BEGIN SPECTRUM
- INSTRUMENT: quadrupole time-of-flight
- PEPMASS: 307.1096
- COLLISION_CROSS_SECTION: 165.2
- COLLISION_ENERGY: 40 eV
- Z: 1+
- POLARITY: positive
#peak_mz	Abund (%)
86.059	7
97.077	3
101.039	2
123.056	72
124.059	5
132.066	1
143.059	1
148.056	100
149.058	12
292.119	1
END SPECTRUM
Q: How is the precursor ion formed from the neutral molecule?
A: [M+H]+
Q: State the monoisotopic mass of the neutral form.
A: 306.1016
Q: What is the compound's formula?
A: C15H15FN2O4
Q: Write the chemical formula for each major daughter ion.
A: 148.056 C9H7FN+, 86.059 C4H8NO+
Q: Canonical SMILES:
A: O=C(Cc1c[nH]c2cc(F)ccc12)NC1(C(=O)O)CCOC1
